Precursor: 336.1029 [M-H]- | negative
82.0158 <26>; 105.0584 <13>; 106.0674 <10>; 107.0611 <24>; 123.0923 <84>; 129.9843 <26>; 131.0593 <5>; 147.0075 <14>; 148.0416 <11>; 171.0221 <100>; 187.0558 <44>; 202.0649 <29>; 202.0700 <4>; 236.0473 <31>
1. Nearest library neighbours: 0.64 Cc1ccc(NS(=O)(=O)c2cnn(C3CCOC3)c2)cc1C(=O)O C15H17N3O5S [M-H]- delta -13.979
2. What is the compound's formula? C15H19N3O4S
3. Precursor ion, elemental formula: C15H18N3O4S-
4. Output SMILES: Cc1c(NS(=O)(=O)c2cn(CC(C)C)cn2)cccc1C(=O)O
5. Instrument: Bruker timsTOF Pro 2
6. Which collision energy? 40 eV
7. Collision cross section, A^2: 181.3
